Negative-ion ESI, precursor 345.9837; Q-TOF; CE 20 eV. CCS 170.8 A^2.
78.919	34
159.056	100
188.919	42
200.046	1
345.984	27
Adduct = [M-H]-
Formula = C14H10BrN3O3
Fragments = 78.919 Br-
Diagnostic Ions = 78.919 = bromide
Smiles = n1c(-c2ccccc2NC(C)=O)noc1-c1coc(Br)c1
Name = N-{2-[5-(5-bromofuran-3-yl)-1,2,4-oxadiazol-3-yl]phenyl}acetamide
